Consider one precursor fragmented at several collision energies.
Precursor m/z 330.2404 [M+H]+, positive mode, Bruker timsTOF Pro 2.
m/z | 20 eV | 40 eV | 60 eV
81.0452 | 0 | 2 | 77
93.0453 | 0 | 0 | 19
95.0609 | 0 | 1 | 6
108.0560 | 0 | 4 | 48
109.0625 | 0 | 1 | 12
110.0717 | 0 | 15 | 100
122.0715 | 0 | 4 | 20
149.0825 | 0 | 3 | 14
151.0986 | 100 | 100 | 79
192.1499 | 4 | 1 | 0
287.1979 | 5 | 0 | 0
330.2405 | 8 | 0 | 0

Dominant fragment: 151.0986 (C7H11N4+) at low energy, 110.0717 (C5H8N3+) at high energy.
Question: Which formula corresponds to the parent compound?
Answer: C17H27N7
Question: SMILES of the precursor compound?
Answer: CN(Cc1nccc(N)n1)CC1CCCN(C)C1c1cnn(C)c1
